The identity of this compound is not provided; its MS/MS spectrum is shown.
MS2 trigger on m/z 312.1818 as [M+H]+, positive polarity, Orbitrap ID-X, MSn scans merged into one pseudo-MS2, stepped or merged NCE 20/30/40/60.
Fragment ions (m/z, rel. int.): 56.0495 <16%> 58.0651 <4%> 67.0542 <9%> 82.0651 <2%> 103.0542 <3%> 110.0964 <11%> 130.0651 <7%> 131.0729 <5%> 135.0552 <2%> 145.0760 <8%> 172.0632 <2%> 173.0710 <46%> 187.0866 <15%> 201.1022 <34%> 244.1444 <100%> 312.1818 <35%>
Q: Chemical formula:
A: C17H21N5O
Q: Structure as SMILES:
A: c12ccccc1[nH]c(=O)n2C1CCN(CCn2cccn2)CC1
